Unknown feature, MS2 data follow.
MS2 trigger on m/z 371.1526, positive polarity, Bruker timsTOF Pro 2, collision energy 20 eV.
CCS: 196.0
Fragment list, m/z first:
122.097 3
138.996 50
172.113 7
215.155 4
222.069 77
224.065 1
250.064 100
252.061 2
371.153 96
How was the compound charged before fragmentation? [M+H]+
Assign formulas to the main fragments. 250.064 C13H13ClNO2+; 222.069 C12H13ClNO+; 138.996 C7H4ClO+
Anyone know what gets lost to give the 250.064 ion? C8H11N
Based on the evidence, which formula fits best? C21H23ClN2O2
Molecular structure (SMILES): CCc1ccc(NC(=O)C2CCN(C(=O)c3ccc(Cl)cc3)CC2)cc1
